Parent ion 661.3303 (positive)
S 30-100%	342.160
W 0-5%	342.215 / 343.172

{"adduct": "[2M+Na]+", "neutral_mass": "319.1696", "formula": "C17H22FN3O2", "instrument": "Bruker timsTOF Pro 2", "collision_energy": "stepped 20/40/60 eV", "ccs": "239.7"}
